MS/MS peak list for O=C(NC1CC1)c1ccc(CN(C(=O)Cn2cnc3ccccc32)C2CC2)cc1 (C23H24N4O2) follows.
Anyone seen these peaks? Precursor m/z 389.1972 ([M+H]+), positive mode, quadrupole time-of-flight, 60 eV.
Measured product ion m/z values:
145.089:52 [C10H11N+] 131.061:100 [C8H7N2+] 130.067:15 [C9H8N+] 129.069:16 [C10H9+] 128.063:13 [C10H8+] 119.086:9 118.042:24 117.058:14 [C8H7N+] 116.050:10 [C8H6N+] 104.052:12 [C7H6N+] 103.055:11 [C8H7+] 90.047:32 [C7H6+]
